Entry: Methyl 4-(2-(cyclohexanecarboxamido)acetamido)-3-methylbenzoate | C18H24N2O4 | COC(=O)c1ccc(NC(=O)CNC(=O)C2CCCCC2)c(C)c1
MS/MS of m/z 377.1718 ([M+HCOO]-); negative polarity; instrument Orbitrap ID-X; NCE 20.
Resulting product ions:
164.070 (4), 166.086 (5), 221.092 (3), 331.165 (100, C18H23N2O4-)
